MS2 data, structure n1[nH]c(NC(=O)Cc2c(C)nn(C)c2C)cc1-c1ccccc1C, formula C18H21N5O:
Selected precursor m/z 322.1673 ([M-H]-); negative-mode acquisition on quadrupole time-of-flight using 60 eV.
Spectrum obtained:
质荷比;相对强度 [%];归属
115.0550;6;
119.0241;2;
134.0482;7;
171.0801;6;
172.0881;100;C10H10N3-
198.0684;28;C11H8N3O-
CCS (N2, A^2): 189.2
